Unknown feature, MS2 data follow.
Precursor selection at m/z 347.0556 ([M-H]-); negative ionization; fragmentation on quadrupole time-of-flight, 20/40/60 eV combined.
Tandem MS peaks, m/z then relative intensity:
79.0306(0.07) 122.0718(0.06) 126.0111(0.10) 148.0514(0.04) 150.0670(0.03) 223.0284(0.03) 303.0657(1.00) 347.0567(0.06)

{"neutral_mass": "348.0625", "precursor_ion": "C15H12ClN4O4-", "fragments": "303.0657 C14H12ClN4O2-; 150.0670 C7H8N3O-; 148.0514 C7H6N3O-; 126.0111 C6H5ClN-; 122.0718 C6H8N3-; 79.0306 C4H3N2-", "neutral_losses": "CO2 (carbon dioxide) to 303.0657", "formula": "C15H13ClN4O4", "rdbe": "11", "groups": "carboxylic acid, amide, benzene ring, aryl chloride", "smiles": "CN(CC(=O)Nc1ccccc1Cl)C(=O)c1cnc(C(=O)O)cn1"}
